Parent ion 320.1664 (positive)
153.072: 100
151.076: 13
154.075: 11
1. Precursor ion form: [M+H]+
2. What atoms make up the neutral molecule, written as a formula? C18H22FNO3
3. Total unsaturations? 8
4. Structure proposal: COc1ccc(C(C)NCc2cccc(OC)c2OC)c(F)c1
5. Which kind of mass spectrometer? Bruker timsTOF Pro 2
6. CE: 20 eV
7. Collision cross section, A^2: 175.1
